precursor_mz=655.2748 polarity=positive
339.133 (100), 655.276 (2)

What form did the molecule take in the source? [2M+Na]+. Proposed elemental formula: C17H20N2O4. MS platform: Bruker timsTOF Pro 2. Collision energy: 20 eV. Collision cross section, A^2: 265.4.
